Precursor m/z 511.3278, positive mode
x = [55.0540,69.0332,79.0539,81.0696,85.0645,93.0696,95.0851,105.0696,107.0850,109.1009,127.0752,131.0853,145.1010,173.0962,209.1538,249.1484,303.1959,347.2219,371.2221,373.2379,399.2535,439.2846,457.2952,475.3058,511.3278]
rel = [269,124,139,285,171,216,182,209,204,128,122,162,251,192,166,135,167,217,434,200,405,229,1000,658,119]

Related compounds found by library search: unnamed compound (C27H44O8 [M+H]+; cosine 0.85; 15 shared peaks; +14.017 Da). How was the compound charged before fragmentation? [M+H]+. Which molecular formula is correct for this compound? C28H46O8. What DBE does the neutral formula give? 6. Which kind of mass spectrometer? Orbitrap ID-X. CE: stepped or merged NCE 15/20/60.
